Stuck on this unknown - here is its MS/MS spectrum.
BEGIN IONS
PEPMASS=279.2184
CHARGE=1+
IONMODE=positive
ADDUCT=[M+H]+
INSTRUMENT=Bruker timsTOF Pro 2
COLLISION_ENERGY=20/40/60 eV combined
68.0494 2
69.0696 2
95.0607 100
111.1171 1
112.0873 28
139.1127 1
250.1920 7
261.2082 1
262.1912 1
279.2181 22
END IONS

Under [M+H]+, neutral M equals 279.2184 - 1.0073 = 278.2111 Da.
Mass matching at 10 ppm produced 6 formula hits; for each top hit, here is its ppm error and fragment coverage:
C15H26N4O +1.7 ppm, 100%
C12H27FN4O2 -2.4 ppm, 9%
C13H31N2O2P -4.3 ppm, 28%
C14H31ClN2O -4.9 ppm, 6%
C8H23FN10 +7.2 ppm, 29%
m/z 139.1127 fits C15H26N4O (as C9H15O+) and rules out C8H23FN10.
Going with C15H26N4O here - most fragments fit it, +1.7 ppm off, RDBE 5.
Diagnostic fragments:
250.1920 C14H24N3O+, loss of CH3N
112.0873 C5H10N3+, loss of C10H17NO
95.0607 C5H7N2+, loss of C10H20N2O
Each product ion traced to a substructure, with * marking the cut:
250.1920 *C(C(=O)NCc1cn(C)cn1)C1CCCCCC1
112.0873 *NCc1cn(C)cn1
95.0607 *Cc1cn(C)cn1
So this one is 3-amino-2-cycloheptyl-N-[(1-methyl-1H-imidazol-4-yl)methyl]propanamide, C15H26N4O, with SMILES Cn1cnc(CNC(=O)C(CN)C2CCCCCC2)c1.
